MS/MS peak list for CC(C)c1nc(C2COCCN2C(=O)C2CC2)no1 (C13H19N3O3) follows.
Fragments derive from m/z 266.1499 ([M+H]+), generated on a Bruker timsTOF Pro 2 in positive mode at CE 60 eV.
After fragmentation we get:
86.0601 (999, C4H8NO+), 69.0338 (142, C4H5O+), 111.0548 (56, C5H7N2O+), 84.0438 (34, C4H6NO+)
